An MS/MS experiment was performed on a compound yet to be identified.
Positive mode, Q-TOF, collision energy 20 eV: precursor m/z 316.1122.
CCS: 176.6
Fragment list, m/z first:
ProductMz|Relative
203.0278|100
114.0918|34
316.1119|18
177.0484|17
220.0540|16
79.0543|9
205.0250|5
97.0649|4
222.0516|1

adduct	[M+H]+
formula	C16H17N3O2S
smiles	O=C(Nc1cc(-c2ccccc2)ns1)NC1C=CC(CO)C1
